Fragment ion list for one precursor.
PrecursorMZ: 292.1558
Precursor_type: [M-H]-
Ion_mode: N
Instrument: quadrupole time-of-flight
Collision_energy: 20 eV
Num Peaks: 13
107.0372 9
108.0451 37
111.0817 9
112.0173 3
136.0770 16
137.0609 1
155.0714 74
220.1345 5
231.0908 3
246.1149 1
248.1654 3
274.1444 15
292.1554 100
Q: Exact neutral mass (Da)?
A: 293.1627
Q: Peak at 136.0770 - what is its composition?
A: C8H10NO-
Q: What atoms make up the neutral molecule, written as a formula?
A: C16H23NO4
Q: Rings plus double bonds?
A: 6
Q: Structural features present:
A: carboxylic acid; amide; benzene ring
Q: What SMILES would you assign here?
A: CCOc1ccccc1NC(=O)CC(C)(C(=O)O)C(C)C
Q: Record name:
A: 2-{[(2-ethoxyphenyl)carbamoyl]methyl}-2,3-dimethylbutanoic acid
